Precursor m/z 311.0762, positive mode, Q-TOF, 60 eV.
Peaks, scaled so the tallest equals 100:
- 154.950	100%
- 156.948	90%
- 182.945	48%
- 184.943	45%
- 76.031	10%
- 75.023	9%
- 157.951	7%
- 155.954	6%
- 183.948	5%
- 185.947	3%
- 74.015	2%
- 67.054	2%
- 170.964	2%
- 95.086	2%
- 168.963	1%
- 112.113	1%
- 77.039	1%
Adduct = [M+H]+
Formula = C14H19BrN2O
Smiles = CC1CCCN(C(=O)c2ccccc2Br)C1CN
